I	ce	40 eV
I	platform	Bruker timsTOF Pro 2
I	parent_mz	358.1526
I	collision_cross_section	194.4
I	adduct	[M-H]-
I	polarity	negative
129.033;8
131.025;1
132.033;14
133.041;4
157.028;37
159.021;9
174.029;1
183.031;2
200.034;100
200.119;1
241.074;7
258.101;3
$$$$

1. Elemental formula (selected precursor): C17H20N5O4-
2. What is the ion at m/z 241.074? C12H9N4O2-
3. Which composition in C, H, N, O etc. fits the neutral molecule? C17H21N5O4
4. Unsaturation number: 10
5. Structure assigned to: tert-butyl N-{2-[5-(2-oxo-2,3-dihydro-1H-1,3-benzodiazol-4-yl)-1,2,4-oxadiazol-3-yl]propan-2-yl}carbamate
6. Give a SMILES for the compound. CC(C)(C)OC(=O)NC(C)(C)c1noc(-c2cccc3[nH]c(=O)[nH]c23)n1
